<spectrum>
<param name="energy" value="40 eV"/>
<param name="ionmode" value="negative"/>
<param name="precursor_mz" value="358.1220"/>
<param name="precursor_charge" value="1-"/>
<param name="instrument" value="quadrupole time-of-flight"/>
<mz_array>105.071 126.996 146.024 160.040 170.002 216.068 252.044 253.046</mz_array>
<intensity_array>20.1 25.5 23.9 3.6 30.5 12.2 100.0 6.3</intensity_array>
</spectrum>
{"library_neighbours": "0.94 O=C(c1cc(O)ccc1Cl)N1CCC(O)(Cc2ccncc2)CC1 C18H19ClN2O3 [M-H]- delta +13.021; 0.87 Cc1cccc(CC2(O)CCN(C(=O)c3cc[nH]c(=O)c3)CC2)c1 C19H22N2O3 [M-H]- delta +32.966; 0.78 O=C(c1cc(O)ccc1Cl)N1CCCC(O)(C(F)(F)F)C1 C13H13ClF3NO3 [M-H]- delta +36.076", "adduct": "[M-H]-", "candidate_formulas": "C21H17F4N (-1.2 ppm), C20H22ClNO3 (+1.3 ppm), C7H19F5N7O2P (+9.7 ppm); 83 CHNOPSFCl formulas within 10 ppm", "formula": "C20H22ClNO3", "fragments": "252.044 C12H11ClNO3-; 170.002 C7H5ClNO2-; 126.996 C6H4ClO-", "rdbe": "10", "groups": "amide; phenol; alcohol; benzene ring; piperidine; aryl chloride", "smiles": "Cc1cccc(CC2(O)CCN(C(=O)c3cc(O)ccc3Cl)CC2)c1"}
